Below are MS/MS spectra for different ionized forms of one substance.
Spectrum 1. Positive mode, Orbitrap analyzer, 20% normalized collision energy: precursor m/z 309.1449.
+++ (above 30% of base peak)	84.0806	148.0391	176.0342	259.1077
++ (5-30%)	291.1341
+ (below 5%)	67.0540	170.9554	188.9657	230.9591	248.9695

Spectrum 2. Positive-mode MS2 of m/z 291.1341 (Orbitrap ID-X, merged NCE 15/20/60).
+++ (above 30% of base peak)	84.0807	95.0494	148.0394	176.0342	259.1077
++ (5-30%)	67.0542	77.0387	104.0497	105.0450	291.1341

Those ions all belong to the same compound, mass 308.1376 from 309.1449 as [M+H]+; 308.1374 from 291.1341 as [M+H-H2O]+.
{"formula": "C15H20N2O5", "fragments": "from the [M+H-H2O]+ precursor, 259.1077 C14H15N2O3+; 176.0342 C9H6NO3+; 148.0394 C8H6NO2+; 95.0494 C6H7O+; 84.0807 C5H10N+", "smiles": "COCCC(C)(O)CNC(=O)Cn1c(=O)oc2ccccc21"}
